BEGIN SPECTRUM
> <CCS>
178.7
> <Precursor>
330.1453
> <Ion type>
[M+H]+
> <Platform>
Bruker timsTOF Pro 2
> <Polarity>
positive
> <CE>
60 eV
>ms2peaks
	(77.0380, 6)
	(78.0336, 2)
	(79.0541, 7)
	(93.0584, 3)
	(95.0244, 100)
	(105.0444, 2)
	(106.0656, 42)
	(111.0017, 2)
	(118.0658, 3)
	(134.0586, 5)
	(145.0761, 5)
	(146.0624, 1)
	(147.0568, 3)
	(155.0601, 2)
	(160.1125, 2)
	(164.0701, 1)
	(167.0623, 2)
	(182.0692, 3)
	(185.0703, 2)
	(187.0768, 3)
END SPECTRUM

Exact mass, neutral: 329.1376
Chemical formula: C17H19N3O4
Label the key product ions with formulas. 145.0761 C9H9N2+, 118.0658 C8H8N+, 106.0656 C7H8N+, 95.0244 C4H3N2O+, 79.0541 C6H7+, 77.0380 C6H5+
Please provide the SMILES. Cc1ccc(NC(=O)c2ccn(C3CCOCC3)n2)cc1C(=O)O
